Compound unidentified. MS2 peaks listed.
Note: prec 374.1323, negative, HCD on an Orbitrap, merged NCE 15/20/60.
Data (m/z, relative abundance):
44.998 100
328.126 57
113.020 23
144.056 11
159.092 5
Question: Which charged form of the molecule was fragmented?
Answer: [M+HCOO]-
Question: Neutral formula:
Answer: C18H17F2N3O
Question: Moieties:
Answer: amide, benzene ring, pyrazole, aryl fluoride
Question: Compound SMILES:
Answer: c1(F)cc(C(=O)NCc2nn(C(C)C)c3ccccc23)ccc1F
Question: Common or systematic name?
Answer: 3,4-DIFLUORO-N-{[1-(PROPAN-2-YL)-1H-INDAZOL-3-YL]METHYL}BENZAMIDE
